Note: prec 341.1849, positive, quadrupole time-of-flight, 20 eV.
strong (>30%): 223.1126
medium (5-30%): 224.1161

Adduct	[M+H]+
Formula	C20H24N2O3
Groups	amide, methoxy, primary amine, benzene ring
Smiles	COCC(N)C(=O)NCc1ccc(-c2ccc3c(c2)CC(C)O3)cc1
